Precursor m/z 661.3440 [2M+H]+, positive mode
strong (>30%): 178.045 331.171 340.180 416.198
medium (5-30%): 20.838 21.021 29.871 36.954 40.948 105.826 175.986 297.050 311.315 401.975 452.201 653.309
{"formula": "C17H22N4O3", "groups": "lactam; methoxy; tertiary amine; benzene ring; piperazine; pyrazole", "smiles": "COc1cc(CN2CCN(c3cnn(C)c3)C(=O)C2)cc(OC)c1", "instrument": "Bruker timsTOF Pro 2", "collision_energy": "20/40/60 eV combined", "ccs": "234.1"}
